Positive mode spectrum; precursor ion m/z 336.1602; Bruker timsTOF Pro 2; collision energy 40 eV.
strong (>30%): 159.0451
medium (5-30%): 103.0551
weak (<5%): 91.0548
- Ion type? [M+H]+
- Candidate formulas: C8H20F3N7O4 (+0.1 ppm), C16H24F3NOS (-0.4 ppm), C21H21NO3 (+2.3 ppm), C19H20F3NO (+9.6 ppm); 43 CHNOPSFCl formulas within 10 ppm
- Best-fit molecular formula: C21H21NO3
- Fragment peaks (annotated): 159.0451 C10H7O2+, 103.0551 C8H7+, 91.0548 C7H7+
- Name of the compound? [1-(7-methyl-1-benzofuran-2-carbonyl)-3-phenylpyrrolidin-3-yl]methanol
- Any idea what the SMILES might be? Cc1cccc2cc(C(=O)N3CCC(CO)(c4ccccc4)C3)oc12
